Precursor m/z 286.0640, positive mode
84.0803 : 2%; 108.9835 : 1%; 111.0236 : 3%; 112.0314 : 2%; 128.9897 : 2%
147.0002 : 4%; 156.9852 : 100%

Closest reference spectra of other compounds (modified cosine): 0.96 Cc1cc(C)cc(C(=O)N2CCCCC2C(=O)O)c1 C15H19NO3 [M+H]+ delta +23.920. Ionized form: [M+H]+. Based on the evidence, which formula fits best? C13H13ClFNO3. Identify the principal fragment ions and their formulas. 156.9852 C7H3ClFO+. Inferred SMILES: CC1(C(=O)O)CCN(C(=O)c2ccc(Cl)cc2F)C1. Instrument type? Orbitrap ID-X. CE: 60% (normalized).
